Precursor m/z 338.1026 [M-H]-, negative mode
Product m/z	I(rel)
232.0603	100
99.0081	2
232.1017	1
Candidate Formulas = C7H17F4N7O2S (-0.5 ppm), C19H17NO5 (-2.3 ppm), C12H22NO8P (+4.6 ppm), C12H23ClN3O4P (-4.7 ppm); 35 CHNOPSFCl formulas within 5 ppm
Formula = C19H17NO5
Groups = ester, lactone, amide, methoxy, benzene ring
Smiles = COC(=O)c1ccc(NC(=O)C2CC(=O)OC2c2ccccc2)cc1
Instrument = Orbitrap ID-X
Collision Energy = NCE 15%
